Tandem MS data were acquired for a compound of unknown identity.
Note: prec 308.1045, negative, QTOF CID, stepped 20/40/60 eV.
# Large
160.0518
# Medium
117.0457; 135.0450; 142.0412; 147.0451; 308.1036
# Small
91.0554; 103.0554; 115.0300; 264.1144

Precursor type [M-H]-; M(neutral) = 308.1045 + 1.0073 = 309.1118 Da.
Neutral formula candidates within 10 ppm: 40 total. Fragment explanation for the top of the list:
C17H15N3O3 +1.4 ppm, 100%
C14H16FN3O4 -2.3 ppm, 100%
C15H20NO4P -3.9 ppm, 100%
C11H16N7O2P +4.7 ppm, 100%
C10H12FN9O2 +6.4 ppm, 100%
Rather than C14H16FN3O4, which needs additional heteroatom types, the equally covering C17H15N3O3 is selected (+1.4 ppm, RDBE 12).
With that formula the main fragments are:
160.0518 C8H6N3O-, loss of C9H8O2
147.0451 C9H7O2-, loss of C8H7N3O
142.0412 C8H4N3-, loss of C9H10O3
135.0450 C8H7O2-, loss of C9H7N3O
117.0457 C7H5N2-, loss of C10H9NO3
115.0300 C7H3N2-, loss of C10H11NO3
103.0554 C8H7-, loss of C9H7N3O3
Likely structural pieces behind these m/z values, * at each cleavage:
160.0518 *NC(=O)c1cccc2cn[nH]c12
147.0451 *CCc1ccc(C(=O)O)cc1
135.0450 *Cc1ccc(C(=O)O)cc1
117.0457 *c1cccc2cn[nH]c12
We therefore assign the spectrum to O=C(O)c1ccc(CCNC(=O)c2cccc3cn[nH]c23)cc1, a compound of formula C17H15N3O3.
